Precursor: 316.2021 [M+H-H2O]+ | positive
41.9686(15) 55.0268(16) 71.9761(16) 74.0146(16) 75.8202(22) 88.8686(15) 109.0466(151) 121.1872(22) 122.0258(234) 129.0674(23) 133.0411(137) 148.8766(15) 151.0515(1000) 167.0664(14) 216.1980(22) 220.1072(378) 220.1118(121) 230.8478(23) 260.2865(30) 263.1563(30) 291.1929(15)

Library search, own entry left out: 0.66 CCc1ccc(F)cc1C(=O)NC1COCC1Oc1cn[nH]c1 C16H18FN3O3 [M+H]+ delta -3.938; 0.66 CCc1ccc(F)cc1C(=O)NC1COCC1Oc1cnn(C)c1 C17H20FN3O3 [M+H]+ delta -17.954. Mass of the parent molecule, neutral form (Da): 333.2052. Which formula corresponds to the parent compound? C18H27N3O3. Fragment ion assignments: 151.0515 C7H7N2O2+; 133.0411 C7H5N2O+; 122.0258 C6H4NO2+. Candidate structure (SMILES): C1CCC(C)(O)C(C2CCCN2C(=O)c2cc(C(N)=O)cn2C)C1. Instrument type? Bruker timsTOF Pro 2. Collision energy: 20/40/60 eV combined. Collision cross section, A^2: 183.5.
